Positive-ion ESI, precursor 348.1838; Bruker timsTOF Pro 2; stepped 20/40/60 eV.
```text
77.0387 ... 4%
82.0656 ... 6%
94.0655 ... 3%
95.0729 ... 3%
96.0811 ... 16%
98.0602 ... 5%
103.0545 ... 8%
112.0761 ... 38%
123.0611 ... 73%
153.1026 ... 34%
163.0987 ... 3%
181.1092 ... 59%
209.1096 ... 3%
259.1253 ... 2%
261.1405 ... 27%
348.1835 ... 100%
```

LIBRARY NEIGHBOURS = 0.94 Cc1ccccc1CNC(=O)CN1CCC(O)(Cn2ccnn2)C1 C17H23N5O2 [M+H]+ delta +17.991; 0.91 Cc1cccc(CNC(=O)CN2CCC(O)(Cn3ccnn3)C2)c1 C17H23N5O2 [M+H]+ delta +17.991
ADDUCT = [M+H]+
FORMULA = C17H22FN5O2
PRECURSOR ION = C17H23FN5O2+
SMILES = Cc1ccc(CNC(=O)CN2CCC(O)(Cn3ccnn3)C2)cc1F
